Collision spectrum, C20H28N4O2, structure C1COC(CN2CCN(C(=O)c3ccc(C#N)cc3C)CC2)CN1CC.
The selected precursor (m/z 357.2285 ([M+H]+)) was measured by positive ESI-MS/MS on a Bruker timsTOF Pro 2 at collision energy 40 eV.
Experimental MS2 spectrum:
strong (>30%): 144.045 128.107
medium (5-30%): 242.129 86.097 102.092 116.050 213.103 187.087 84.082
weak (<5%): 100.076 72.082
